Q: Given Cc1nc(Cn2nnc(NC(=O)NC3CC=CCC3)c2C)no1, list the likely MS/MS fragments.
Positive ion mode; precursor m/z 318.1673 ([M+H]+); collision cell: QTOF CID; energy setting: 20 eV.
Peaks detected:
83.061[34] "C4H7N2+"|108.056[10]|125.083[13]|167.093[26]|193.072[13]|221.079[43] "C8H9N6O2+"|238.105[83] "C8H12N7O2+"|318.168[100] "C14H20N7O2+"
Collision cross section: 182.5
